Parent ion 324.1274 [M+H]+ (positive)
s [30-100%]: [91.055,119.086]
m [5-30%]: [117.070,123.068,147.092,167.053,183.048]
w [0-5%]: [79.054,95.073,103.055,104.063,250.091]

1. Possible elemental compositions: C9H18F5N5S (-0.6 ppm), C16H21NO4S (+3.1 ppm), C9H18FN7O3S (+7.9 ppm); 44 CHNOPSFCl formulas within 10 ppm
2. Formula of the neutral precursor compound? C16H21NO4S
3. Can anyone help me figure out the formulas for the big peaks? 250.091 C13H16NO2S+, 183.048 C9H11O2S+, 167.053 C9H11OS+, 123.068 C7H9NO+, 119.086 C9H11+, 117.070 C9H9+, 95.073 C6H9N+, 91.055 C7H7+
4. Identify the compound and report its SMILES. CC(C)c1cccc(S(=O)(=O)N2C3CCC2C(C(=O)O)C3)c1
5. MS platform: Bruker timsTOF Pro 2
6. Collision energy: 40 eV
7. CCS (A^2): 170.8
